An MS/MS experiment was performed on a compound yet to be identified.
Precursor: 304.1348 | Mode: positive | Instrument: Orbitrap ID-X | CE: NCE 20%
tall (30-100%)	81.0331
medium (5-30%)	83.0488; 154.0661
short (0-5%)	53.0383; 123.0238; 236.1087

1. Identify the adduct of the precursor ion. [M+H]+
2. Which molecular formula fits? C17H18FNO3
3. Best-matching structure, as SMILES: O=C(c1ccccc1F)N(Cc1ccco1)C1CCOCC1
